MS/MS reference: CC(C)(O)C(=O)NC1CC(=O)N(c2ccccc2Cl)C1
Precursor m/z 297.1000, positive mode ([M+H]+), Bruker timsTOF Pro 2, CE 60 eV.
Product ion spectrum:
75.0226=4[C6H3+] 77.0386=4[C6H5+] 103.0548=4 104.0491=2[C7H6N+] 110.9998=31[C6H4Cl+] 117.0574=8[C8H7N+] 125.0155=3[C7H6Cl+] 130.0656=100[C9H8N+] 138.0108=34[C7H5ClN+] 159.0685=2 164.0259=2[C9H7ClN+] 166.0423=6[C9H9ClN+] 194.0369=4[C10H9ClNO+]
CCS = 164.7
